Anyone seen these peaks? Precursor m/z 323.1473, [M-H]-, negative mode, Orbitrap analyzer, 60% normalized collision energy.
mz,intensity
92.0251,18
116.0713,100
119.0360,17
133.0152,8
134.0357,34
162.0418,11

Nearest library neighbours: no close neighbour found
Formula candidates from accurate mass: C13H20N6O4 (-0.1 ppm), C13H26ClFN4S (-1.5 ppm), C18H22F2O3 (+2.7 ppm), C14H21FN6S (+4.1 ppm); 16 CHNOPSFCl formulas within 5 ppm
What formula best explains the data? C13H20N6O4
Any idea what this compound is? Valacyclovir
What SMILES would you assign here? C(OCCOC(=O)C(N)C(C)C)n1cnc2c(=O)nc(N)[nH]c21
